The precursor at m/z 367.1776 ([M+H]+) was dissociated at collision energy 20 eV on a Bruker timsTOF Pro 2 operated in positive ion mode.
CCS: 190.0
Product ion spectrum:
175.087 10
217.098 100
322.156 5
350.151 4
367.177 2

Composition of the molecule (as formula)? C20H22N4O3. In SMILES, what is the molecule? CCn1c(=O)n(CCC(=O)NC(C(N)=O)c2ccccc2)c2ccccc21. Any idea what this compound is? N-[carbamoyl(phenyl)methyl]-3-(3-ethyl-2-oxo-2,3-dihydro-1H-1,3-benzodiazol-1-yl)propanamide.
